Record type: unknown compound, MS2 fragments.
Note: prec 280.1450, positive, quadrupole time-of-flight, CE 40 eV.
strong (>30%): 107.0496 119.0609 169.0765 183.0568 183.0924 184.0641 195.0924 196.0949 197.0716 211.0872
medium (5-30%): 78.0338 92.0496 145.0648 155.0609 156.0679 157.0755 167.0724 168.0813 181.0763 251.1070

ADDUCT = [M+H]+
FORMULA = C17H17N3O
GROUPS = nitrile; benzene ring
SMILES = CC(=Cc1cccc(OCCCC#N)c1)c1cnccn1
